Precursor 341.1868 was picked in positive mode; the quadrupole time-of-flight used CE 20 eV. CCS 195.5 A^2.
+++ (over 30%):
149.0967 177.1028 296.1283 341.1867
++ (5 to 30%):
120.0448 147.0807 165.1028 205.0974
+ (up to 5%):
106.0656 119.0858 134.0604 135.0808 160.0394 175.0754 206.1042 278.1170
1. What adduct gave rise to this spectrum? [M+H]+
2. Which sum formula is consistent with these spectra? C20H24N2O3
3. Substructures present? amide; benzene ring
4. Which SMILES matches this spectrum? CCNC(=O)c1cccc(NC(=O)COc2cc(C)ccc2CC)c1
